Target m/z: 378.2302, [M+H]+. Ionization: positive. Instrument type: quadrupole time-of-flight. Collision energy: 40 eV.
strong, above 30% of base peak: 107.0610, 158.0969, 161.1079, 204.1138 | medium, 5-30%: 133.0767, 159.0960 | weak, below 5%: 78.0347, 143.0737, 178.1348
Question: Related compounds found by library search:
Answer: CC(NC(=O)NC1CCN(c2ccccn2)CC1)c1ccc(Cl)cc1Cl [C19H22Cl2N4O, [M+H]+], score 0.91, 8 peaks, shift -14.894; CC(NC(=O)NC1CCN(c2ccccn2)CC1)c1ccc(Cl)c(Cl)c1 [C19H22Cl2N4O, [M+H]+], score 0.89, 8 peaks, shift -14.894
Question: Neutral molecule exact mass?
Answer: 377.2216
Question: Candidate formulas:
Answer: C16H29F2N5O3 (-2.4 ppm), C14H29ClFN9 (+2.9 ppm), C22H27N5O (+3.6 ppm), C14H28F5N5O (+4.0 ppm), C17H27F4N5 (+7.1 ppm); 32 CHNOPSFCl formulas within 10 ppm
Question: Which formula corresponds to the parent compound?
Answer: C22H27N5O
Question: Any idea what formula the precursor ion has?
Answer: C22H28N5O+
Question: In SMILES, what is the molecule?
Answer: Cc1cccc2[nH]cc(CCNC(=O)NC3CCN(c4ccccn4)CC3)c12
